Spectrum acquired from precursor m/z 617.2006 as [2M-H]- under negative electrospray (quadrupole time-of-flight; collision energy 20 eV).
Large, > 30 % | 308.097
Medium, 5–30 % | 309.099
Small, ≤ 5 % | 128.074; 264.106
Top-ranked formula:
C15H19NO4S
Predicted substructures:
carboxylic acid; sulfonamide; benzene ring; piperidine
Report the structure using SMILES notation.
O=C(O)C1CCCN(S(=O)(=O)C2Cc3ccccc3C2)C1
